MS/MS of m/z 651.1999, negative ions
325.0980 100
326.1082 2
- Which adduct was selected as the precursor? [2M-H]-
- Monoisotopic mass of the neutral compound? 326.1049
- Provide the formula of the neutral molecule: C13H18N4O4S
- Which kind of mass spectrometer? Bruker timsTOF Pro 2
- Energy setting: 20 eV
- CCS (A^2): 239.2
